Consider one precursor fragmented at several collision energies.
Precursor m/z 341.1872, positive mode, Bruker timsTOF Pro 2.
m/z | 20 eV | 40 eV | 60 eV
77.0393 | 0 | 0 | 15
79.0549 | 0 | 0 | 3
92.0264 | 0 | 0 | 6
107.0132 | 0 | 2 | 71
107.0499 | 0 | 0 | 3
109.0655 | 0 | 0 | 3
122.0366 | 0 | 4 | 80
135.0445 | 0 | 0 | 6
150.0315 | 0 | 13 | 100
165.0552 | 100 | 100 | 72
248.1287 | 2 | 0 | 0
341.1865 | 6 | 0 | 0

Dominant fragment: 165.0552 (C9H9O3+) at low energy, 150.0315 (C8H6O3+) at high energy.
adduct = [M+H]+
fragments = 165.0552 C9H9O3+, 150.0315 C8H6O3+, 122.0366 C7H6O2+, 77.0393 C6H5+
formula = C20H24N2O3
smiles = COc1cccc(OC)c1C(=O)N1CCCC(Nc2ccccc2)C1
